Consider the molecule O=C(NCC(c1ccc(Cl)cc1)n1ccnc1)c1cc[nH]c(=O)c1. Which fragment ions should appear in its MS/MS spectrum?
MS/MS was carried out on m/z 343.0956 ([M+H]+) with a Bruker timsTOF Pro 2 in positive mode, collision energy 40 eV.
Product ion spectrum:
high, >30%: 94.029	122.024 | mid, 5-30%: 69.046 | low, <5%: 66.035	247.064
